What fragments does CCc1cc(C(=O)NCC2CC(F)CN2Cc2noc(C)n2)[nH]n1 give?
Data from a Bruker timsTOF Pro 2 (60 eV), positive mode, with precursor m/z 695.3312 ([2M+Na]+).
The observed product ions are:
253.146 100
131.099 15
114.071 13
94.066 27
CCS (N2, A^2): 241.3
